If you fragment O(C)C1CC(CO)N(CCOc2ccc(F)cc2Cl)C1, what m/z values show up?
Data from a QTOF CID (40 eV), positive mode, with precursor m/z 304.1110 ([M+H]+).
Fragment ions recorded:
productMz 68.050 ab 255 id C4H6N+; productMz 71.074 ab 30 id C4H9N+; productMz 80.050 ab 39 id C5H6N+
productMz 82.066 ab 66 id C5H8N+; productMz 83.073 ab 57 id C5H9N+; productMz 86.061 ab 41 id C4H8NO+
productMz 96.081 ab 49 id C6H10N+; productMz 98.061 ab 30 id C5H8NO+; productMz 98.096 ab 25 id C6H12N+
productMz 100.076 ab 1000 id C5H10NO+; productMz 108.081 ab 142 id C7H10N+; productMz 109.045 ab 44 id C7H6F+
productMz 110.097 ab 56 id C7H12N+; productMz 126.092 ab 82 id C7H12NO+; productMz 130.087 ab 34 id C6H12NO2+
productMz 138.048 ab 39; productMz 158.118 ab 40 id C8H16NO2+; productMz 173.017 ab 56 id C8H7ClFO+
productMz 246.069 ab 22 id C11H14ClFNO2+; productMz 254.074 ab 25 id C13H14ClFNO+
Ion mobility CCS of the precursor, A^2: 165.2
